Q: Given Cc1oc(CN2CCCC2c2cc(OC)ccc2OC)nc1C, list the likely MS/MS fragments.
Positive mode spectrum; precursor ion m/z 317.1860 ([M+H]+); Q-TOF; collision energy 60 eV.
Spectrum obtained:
- medium (5-30%): 77.0388,98.0603,145.0654,160.0876
- strong (>30%): 91.0544,110.0605,121.0653,161.0605
